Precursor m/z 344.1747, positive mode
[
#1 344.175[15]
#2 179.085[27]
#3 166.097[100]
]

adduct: [M+H]+
neutral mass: 343.1678
formula: C14H25N5O3S
fragments: 179.085 C6H15N2O2S+; 166.097 C8H12N3O+
smiles: CCn1nc(C)c(NC(=O)N2CCCN(S(C)(=O)=O)CC2)c1C
instrument: Orbitrap ID-X
collision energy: 30% (normalized)
